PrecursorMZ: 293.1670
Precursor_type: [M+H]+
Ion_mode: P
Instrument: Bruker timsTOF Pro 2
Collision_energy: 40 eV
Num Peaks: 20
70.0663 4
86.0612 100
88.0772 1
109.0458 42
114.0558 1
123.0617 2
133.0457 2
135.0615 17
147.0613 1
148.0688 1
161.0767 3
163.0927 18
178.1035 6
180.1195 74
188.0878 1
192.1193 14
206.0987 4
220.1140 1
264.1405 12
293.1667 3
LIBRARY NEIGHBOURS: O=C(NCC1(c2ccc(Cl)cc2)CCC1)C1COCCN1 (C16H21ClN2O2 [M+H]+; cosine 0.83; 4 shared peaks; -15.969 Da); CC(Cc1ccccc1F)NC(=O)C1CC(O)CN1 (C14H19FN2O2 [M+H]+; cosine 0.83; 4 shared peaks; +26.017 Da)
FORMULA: C16H21FN2O2
FRAGMENTS: 264.1405 C15H19FNO2+; 192.1193 C12H15FN+; 180.1195 C11H15FN+; 178.1035 C11H13FN+; 163.0927 C11H12F+; 135.0615 C9H8F+; 109.0458 C7H6F+; 86.0612 C4H8NO+
DIAGNOSTIC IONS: 109.0458 = fluorobenzyl, 70.0663 = pyrrolinium (proline/pyrrolidine immonium)
SMILES: c1(F)cccc(CC2CCCN2C(=O)C2CNCCO2)c1
